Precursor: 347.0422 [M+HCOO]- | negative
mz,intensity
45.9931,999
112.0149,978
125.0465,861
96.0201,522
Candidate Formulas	C8H7F5N4O3 (+0.5 ppm), C12H10F3N2O2P (+2.6 ppm), C11H6F4N4O2 (+4.3 ppm); 34 CHNOPSFCl formulas within 5 ppm
Formula	C8H7F5N4O3
Class	Allyl-type 1,3-dipolar organic compounds / Organic nitro compounds
Smiles	O=C(Cn1ccnc1[N+](=O)[O-])NCC(F)(F)C(F)(F)F
Name	EF-5
Instrument	Orbitrap ID-X
Collision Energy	60% (normalized)
